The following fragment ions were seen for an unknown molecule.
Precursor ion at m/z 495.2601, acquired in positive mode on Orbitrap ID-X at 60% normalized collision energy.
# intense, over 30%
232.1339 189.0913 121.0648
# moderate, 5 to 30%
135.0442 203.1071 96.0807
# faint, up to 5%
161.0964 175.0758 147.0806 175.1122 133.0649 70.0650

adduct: [M+H]+
neutral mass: 494.2529
precursor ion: C27H35N4O5+
fragments: 232.1339 C14H18NO2+, 189.0913 C12H13O2+, 121.0648 C8H9O+
diagnostic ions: 135.0442 = methylenedioxybenzyl or methoxybenzoyl
formula: C27H34N4O5
rdbe: 13
groups: amide; ketone; methoxy; tertiary amine; benzene ring; piperidine; pyrimidine
smiles: COc1ccc(C(=O)C2CCN(CC(=O)N(Cc3nc4c(c(=O)[nH]3)COCC4)CC3CC3)CC2)cc1
name: NVP-TNKS656
